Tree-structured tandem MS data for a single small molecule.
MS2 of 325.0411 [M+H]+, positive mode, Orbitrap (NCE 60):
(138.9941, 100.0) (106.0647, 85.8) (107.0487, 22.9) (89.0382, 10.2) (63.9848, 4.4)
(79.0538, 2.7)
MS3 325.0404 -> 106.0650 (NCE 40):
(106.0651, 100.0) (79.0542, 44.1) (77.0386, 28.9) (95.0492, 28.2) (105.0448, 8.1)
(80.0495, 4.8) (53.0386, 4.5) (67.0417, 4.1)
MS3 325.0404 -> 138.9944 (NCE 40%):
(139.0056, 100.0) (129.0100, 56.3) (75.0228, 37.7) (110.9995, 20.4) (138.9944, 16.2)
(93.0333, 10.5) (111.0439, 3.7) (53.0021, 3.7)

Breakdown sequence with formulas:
C14H14ClN2O3S+ -(C7H6ClNO3S)-> C7H8N+
C14H14ClN2O3S+ -(C7H10N2O2S)-> C7H4ClO+
Formula: C14H13ClN2O3S
Smiles: NS(=O)(=O)c1ccc(CNC(=O)c2ccccc2Cl)cc1
